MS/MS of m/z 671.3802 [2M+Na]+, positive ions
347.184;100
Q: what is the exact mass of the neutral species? 324.1950
What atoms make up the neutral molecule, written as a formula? C19H24N4O
Which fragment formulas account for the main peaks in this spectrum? 347.184 C19H24N4NaO+
MS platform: Bruker timsTOF Pro 2
Energy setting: 20 eV
CCS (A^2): 249.1
